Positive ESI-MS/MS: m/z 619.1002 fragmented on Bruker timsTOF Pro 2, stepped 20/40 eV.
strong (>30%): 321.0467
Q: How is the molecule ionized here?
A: [2M+Na]+
Q: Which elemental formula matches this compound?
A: C13H9F3N2O3
Q: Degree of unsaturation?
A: 9
